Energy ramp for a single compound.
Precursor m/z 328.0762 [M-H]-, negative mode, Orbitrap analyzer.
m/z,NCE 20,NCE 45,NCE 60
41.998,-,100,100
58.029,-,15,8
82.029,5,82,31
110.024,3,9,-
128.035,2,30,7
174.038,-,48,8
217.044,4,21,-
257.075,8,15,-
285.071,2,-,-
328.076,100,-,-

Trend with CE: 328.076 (C16H14N3O3S-) dominant early, 41.998 (CNO-) dominant late.
1. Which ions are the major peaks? 257.075 C14H13N2OS-, 217.044 C11H9N2OS-, 174.038 C10H8NS-, 82.029 C4H4NO-, 58.029 C2H4NO-, 41.998 CNO-
2. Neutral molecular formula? C16H15N3O3S
3. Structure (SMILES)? Cc1csc(-c2cccc(C(=O)NC3CCC(=O)NC3=O)c2)n1
